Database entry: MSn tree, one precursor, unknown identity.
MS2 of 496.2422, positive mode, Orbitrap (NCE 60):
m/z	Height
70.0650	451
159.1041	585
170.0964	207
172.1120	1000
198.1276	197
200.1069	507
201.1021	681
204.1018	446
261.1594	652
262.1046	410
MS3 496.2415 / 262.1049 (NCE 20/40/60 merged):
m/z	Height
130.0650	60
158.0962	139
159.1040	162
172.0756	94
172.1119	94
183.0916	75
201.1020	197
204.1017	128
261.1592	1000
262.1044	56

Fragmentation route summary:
C25H33F3N3O4+, minus C13H18N2O2 gives C12H15F3NO2+
Question: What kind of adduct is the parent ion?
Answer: [M+H]+
Question: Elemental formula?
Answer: C25H32F3N3O4
Question: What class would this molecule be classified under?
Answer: Organoheterocyclic compounds > Indoles and derivatives > Indolecarboxylic acids and derivatives
Question: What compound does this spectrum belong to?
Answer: Silodosin
Question: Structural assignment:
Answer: CC(Cc1cc2c(c(C(N)=O)c1)N(CCCO)CC2)NCCOc1ccccc1OCC(F)(F)F
